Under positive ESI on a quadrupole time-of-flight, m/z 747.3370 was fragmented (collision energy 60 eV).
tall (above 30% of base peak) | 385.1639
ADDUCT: [2M+Na]+
FORMULA: C21H22N4O2
